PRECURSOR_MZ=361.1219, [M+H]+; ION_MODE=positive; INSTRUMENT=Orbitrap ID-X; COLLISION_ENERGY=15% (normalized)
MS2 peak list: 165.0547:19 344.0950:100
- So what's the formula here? C18H20N2O4S
- Give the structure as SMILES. COc1ccc(C(=O)Nc2sc3c(c2C(N)=O)CCCC3)cc1OC
